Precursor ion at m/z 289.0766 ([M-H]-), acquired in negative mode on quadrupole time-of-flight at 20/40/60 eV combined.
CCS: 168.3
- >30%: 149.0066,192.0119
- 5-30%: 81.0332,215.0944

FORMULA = C13H14N4O2S
GROUPS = amide, thioether, benzene ring, pyrazole
SMILES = Cn1ccc(NC(=O)c2ccccc2SCC(N)=O)n1
